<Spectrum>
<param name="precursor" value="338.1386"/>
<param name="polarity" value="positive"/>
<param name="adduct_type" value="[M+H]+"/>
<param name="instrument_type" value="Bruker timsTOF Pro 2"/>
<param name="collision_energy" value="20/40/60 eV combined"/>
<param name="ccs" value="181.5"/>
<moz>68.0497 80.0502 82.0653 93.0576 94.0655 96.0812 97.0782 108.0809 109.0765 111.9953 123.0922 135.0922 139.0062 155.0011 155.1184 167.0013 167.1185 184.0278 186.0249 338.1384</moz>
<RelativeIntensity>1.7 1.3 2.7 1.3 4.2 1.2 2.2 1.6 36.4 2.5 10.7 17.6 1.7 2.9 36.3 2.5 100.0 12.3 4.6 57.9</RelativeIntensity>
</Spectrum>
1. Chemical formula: C15H20ClN5O2
2. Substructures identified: amide, methoxy, pyridine, pyrazole, aryl chloride
3. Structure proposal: c1c(C(N)=O)cnc(NCc2c(C)nn(CCOC)c2C)c1Cl
4. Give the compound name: 5-chloro-6-({[1-(2-methoxyethyl)-3,5-dimethyl-1H-pyrazol-4-yl]methyl}amino)pyridine-3-carboxamide
